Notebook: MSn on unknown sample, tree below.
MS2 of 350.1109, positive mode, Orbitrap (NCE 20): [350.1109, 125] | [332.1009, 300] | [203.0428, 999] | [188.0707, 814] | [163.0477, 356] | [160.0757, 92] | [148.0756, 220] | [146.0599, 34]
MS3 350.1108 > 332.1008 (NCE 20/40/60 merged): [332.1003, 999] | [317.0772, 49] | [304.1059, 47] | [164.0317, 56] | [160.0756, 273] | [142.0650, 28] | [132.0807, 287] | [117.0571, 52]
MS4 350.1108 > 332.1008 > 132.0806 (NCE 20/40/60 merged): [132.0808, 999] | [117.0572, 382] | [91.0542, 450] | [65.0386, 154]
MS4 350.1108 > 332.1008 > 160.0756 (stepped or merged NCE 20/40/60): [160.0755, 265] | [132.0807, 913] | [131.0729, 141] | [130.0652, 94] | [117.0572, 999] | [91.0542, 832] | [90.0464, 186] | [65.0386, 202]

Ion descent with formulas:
C17H15F3N3O2+ -(H2O)-> C17H13F3N3O+ -(C8H3F3N2O)-> C9H10N+
C17H15F3N3O2+ -(H2O)-> C17H13F3N3O+ -(C7H3F3N2)-> C10H10NO+
Precursor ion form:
[M+H]+
What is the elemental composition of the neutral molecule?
C17H14F3N3O2
What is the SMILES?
Cn1ccc2c(OCC(=O)Nc3ccc(C(F)(F)F)cn3)cccc21
Assigned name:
EiM08-38356
